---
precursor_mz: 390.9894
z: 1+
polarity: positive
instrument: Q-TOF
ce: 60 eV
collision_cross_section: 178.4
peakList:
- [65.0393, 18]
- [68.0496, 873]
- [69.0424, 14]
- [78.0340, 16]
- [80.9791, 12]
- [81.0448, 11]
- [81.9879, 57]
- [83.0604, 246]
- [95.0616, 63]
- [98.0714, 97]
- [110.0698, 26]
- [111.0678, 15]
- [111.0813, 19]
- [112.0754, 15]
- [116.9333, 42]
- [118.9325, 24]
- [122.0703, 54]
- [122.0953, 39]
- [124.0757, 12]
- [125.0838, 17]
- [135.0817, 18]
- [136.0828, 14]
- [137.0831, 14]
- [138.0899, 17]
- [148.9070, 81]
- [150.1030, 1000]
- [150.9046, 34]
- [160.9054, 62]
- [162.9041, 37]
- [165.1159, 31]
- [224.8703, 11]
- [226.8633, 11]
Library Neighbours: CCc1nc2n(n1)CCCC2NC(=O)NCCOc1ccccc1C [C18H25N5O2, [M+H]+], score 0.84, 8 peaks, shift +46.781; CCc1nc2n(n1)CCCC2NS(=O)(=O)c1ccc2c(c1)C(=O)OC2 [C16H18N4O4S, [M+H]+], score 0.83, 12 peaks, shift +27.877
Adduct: [M+H]+
Formula: C12H15BrN4O2S2
Name: 5-bromo-N-{2-ethyl-5H,6H,7H,8H-[1,2,4]triazolo[1,5-a]pyridin-8-yl}thiophene-2-sulfonamide
Smiles: Brc1ccc(S(=O)(=O)NC2CCCn3nc(CC)nc32)s1
